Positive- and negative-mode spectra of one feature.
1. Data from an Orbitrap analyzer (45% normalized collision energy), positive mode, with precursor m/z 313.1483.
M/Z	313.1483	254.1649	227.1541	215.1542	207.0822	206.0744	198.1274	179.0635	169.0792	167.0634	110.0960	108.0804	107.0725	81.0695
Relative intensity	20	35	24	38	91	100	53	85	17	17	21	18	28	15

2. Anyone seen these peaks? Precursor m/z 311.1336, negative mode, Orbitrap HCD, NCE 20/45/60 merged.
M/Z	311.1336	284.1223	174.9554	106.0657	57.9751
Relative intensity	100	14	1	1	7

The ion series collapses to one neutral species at 312.1410 from 313.1483 as [M+H]+, 312.1409 from 311.1336 as [M-H]-.
{"formula": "C17H20N4S", "fragments": "from the [M+H]+ precursor, 215.1542 C14H19N2+, 207.0822 C10H13N3S+, 206.0744 C10H12N3S+, 198.1274 C14H16N+, 179.0635 C9H11N2S+", "smiles": "Cc1cccc(NC2=NC(=S)N(CC#N)C23CCCCC3)c1"}
